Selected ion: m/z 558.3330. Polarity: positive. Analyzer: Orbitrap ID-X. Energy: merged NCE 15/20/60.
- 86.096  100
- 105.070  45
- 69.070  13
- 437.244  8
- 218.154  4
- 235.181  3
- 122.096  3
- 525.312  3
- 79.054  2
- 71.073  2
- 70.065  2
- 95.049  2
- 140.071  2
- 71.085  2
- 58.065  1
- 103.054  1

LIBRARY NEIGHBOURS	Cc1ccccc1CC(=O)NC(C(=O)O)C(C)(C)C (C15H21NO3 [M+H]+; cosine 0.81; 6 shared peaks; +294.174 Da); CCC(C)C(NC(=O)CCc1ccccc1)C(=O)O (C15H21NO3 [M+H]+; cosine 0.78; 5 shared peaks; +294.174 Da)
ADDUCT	[M+H]+
CANDIDATE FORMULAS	C26H45ClFN7O3 (+0.1 ppm), C28H48ClF4NO3 (-0.3 ppm), C34H43N3O4 (+0.7 ppm), C26H53ClNO7P (+1.6 ppm), C27H51F3NO3PS (-4.0 ppm); 92 CHNOPSFCl formulas within 5 ppm
FORMULA	C34H43N3O4
PRECURSOR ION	C34H44N3O4+
FRAGMENTS	105.070 C8H9+; 86.096 C5H12N+; 69.070 C5H9+
RDBE	15
SMILES	O=C(NC(C)c1ccccc1)C(NC(=O)C(CCCc1ccc(-c2ccccc2)c(C)c1)CC(=O)NO)C(C)(C)C
